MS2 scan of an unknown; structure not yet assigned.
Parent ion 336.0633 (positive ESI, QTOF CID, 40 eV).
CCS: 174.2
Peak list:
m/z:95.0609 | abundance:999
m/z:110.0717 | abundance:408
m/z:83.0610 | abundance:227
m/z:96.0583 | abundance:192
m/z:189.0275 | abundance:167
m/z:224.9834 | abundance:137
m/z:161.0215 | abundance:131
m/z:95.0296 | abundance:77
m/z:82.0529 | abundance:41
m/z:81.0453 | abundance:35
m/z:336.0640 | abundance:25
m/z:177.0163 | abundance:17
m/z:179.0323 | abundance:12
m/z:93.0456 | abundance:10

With [M+H]+ as the ion type, we get M = 336.0633 - 1.0073 = 335.0560.
Taking C12H12F3N3O3S from the 96 candidates at 10 ppm (+2.6 ppm error, RDBE 7).
Fragment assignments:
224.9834 C7H4F3O3S+, loss of C5H9N3
161.0215 C7H4F3O+, loss of C5H9N3O2S
110.0717 C5H8N3+, loss of C7H5F3O3S
95.0609 C5H7N2+, loss of C7H6F3NO3S
83.0610 C4H7N2+, loss of C8H6F3NO3S
82.0529 C4H6N2+, loss of C8H7F3NO3S
Possible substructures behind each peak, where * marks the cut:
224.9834 *S(=O)(=O)c1ccc(OC(F)(F)F)cc1
161.0215 *c1ccc(OC(F)(F)F)cc1
110.0717 *NCc1ccnn1C
95.0609 *Cc1ccnn1C
The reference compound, Cn1nccc1CNS(=O)(=O)c1ccc(OC(F)(F)F)cc1, has the formula C12H12F3N3O3S.
